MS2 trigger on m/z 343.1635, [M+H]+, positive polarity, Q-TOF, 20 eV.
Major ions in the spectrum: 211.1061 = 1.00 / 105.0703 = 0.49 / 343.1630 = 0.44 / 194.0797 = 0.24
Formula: C17H21F3N2O2
Inferred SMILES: c1cc(C)ccc1CC(=O)NCC1CCN(C(=O)C(F)(F)F)CC1
